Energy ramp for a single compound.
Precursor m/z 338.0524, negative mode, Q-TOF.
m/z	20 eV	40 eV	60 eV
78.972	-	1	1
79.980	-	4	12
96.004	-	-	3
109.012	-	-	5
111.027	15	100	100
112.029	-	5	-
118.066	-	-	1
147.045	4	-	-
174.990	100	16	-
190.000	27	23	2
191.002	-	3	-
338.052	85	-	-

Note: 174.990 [C6H7O2S2-] is the top peak at low CE, replaced by 111.027 [C6H7S-] once the energy is high.
{"adduct": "[M-H]-", "formula": "C15H17NO4S2", "smiles": "Cc1cc(S(=O)(=O)NC(Cc2ccccc2)C(=O)O)c(C)s1", "name": "(2S)-2-(2,5-dimethylthiophene-3-sulfonamido)-3-phenylpropanoic acid"}
